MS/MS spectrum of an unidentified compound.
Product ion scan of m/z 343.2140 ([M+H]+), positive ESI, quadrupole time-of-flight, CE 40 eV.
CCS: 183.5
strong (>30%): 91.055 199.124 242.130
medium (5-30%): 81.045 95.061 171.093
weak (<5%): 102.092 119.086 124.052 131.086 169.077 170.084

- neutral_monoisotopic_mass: 342.2056
- Ion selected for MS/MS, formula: C19H27N4O2+
- Assign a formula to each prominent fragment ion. 242.130 C14H16N3O+; 199.124 C13H15N2+; 91.055 C7H7+
- Formula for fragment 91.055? C7H7+
- Loss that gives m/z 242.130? C5H11NO
- Indicative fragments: 91.055 = benzyl/tropylium
- Neutral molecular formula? C19H26N4O2
- Total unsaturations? 9
- Which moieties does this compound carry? urea, benzene ring, morpholine, imidazole
- Which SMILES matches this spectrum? CC1CN(C(=O)NCc2nccn2CCCc2ccccc2)CCO1
